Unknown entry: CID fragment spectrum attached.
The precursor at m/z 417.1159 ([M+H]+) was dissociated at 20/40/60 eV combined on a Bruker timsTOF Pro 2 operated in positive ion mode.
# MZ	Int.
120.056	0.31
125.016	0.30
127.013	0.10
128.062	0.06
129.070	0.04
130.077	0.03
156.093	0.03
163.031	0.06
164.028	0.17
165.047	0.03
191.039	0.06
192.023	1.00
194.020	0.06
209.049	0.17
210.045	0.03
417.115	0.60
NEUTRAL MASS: 416.1074
PRECURSOR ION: C20H22ClN4O2S+
FRAGMENTS: 209.049 C8H9N4OS+; 192.023 C8H6N3OS+; 164.028 C7H6N3S+; 163.031 C10H8Cl+; 125.016 C7H6Cl+
DIAGNOSTIC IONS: 125.016 = chlorobenzyl
FORMULA: C20H21ClN4O2S
RDBE: 12
GROUPS: amide, benzene ring, pyrazole, thiazole, aryl chloride
SMILES: Cn1cc(-c2nc(C(=O)NCC3(c4ccc(Cl)cc4)CCOCC3)cs2)cn1
